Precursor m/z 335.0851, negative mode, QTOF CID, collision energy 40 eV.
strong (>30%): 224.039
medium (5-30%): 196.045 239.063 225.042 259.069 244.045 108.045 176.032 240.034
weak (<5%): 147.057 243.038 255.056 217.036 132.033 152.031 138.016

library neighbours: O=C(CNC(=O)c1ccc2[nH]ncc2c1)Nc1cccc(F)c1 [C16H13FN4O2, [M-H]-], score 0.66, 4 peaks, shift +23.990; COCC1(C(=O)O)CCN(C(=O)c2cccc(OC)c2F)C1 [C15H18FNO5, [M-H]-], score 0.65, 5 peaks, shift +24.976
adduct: [M-H]-
formula: C16H14F2N2O4
smiles: COC(=O)C(NC(=O)c1ccn(C)c(=O)c1)c1cc(F)ccc1F
